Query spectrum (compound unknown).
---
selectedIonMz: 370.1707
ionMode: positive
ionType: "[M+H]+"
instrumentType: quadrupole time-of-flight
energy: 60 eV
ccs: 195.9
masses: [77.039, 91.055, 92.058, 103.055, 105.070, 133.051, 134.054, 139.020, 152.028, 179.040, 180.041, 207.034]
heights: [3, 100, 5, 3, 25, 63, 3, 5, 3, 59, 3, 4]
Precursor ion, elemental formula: C19H24N5OS+
What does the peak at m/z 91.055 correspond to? C7H7+
Key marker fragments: 91.055 = benzyl/tropylium, 77.039 = phenyl
Top-ranked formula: C19H23N5OS
Groups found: amide, thioether, benzene ring, pyrazole, pyrimidine
Canonical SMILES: CC(C)CC(NC(=O)CSc1ncnc2c1cnn2C)c1ccccc1
